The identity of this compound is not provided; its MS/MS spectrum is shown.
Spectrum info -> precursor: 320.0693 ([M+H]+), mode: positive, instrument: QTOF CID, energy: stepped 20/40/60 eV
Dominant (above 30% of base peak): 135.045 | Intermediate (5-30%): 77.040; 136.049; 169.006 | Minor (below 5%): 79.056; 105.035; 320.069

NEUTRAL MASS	319.0611
PRECURSOR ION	C16H15ClNO4+
FRAGMENTS	169.006 C8H6ClO2+; 135.045 C8H7O2+; 77.040 C6H5+
DIAGNOSTIC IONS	135.045 = methylenedioxybenzyl or methoxybenzoyl; 105.035 = benzoyl; 77.040 = phenyl
FORMULA	C16H14ClNO4
RDBE	10
GROUPS	amide, methoxy, benzene ring, aryl chloride
SMILES	COc1cccc(Cl)c1C(=O)NCc1ccc2c(c1)OCO2
